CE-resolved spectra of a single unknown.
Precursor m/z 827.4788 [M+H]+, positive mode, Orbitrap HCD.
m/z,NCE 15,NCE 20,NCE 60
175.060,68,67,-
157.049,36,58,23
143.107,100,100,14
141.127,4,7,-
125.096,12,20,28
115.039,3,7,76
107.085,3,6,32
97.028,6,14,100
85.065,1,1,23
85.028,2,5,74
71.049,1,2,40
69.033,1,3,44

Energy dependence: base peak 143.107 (C8H15O2+) at low CE -> 97.028 (C5H5O2+) at high CE.
- Interpreted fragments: 175.060 C7H11O5+; 157.049 C7H9O4+; 143.107 C8H15O2+; 125.096 C8H13O+; 115.039 C5H7O3+; 107.085 C8H11+; 97.028 C5H5O2+; 85.065 C5H9O+
- Neutral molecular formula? C43H70O15
- Which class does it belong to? Steroids and steroid derivatives / Steroidal glycosides
- Identity: Astragaloside II
- Assigned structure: CC(=O)OC1C(OC2CCC34CC35CCC3(C)C(C6(C)CCC(C(C)(C)O)O6)C(O)CC3(C)C5CC(OC3OC(CO)C(O)C(O)C3O)C4C2(C)C)OCC(O)C1O
